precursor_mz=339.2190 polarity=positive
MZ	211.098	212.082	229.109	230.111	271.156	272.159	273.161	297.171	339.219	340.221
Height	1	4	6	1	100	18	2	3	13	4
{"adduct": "[M+H]+", "candidate_formulas": "C20H26N4O (+3.1 ppm), C15H32FN2O3P (-5.1 ppm), C15H26F4N4 (+7.0 ppm), C19H30O5 (+7.1 ppm), C14H31ClN4O3 (+9.6 ppm); 23 CHNOPSFCl formulas within 10 ppm", "formula": "C20H26N4O", "fragments": "297.171 C17H21N4O+; 271.156 C15H19N4O+; 229.109 C12H13N4O+; 212.082 C12H10N3O+", "neutral_losses": "C3H6 (propene) to 297.171", "groups": "amide; benzene ring", "smiles": "CC1CC1CN(C(=O)c1nc(C2CC2)n(-c2ccccc2)n1)C(C)C", "instrument": "Bruker timsTOF Pro 2", "collision_energy": "20 eV", "ccs": "188.7"}
